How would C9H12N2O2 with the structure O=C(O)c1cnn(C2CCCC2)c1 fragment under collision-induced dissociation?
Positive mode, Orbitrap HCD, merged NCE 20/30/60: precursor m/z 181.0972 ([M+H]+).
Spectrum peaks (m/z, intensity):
msms = [(113.0343, 100, "C4H5N2O2+"), (69.0696, 29, "C5H9+"), (69.0444, 16, "C3H5N2+"), (181.0972, 16, "C9H13N2O2+"), (41.0384, 11, "C3H5+"), (42.0337, 9), (153.0657, 9, "C7H9N2O2+"), (95.0236, 8, "C4H3N2O+"), (135.0550, 4, "C7H7N2O+"), (68.0127, 3), (70.0284, 2)]
